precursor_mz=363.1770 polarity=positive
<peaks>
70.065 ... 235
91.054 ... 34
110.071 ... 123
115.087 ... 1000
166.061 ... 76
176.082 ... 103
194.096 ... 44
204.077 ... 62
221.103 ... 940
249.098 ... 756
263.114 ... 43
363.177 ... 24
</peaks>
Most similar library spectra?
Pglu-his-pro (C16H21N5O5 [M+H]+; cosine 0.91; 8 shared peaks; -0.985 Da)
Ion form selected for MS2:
[M+H]+
Q: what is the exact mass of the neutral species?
362.1703
Which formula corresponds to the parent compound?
C16H22N6O4
Key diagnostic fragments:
110.071 = histidine immonium; 70.065 = pyrrolinium (proline/pyrrolidine immonium)
Superclass/class:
Carboxylic acids and derivatives / Amino acids, peptides, and analogues
NP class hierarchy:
Amino acids and Peptides > Small peptides > Tripeptides
What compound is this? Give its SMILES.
NC(=O)C1CCCN1C(=O)C(Cc1cnc[nH]1)NC(=O)C1CCC(=O)N1
What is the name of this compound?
protirelin
Instrument:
Orbitrap ID-X
Which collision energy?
30% (normalized)
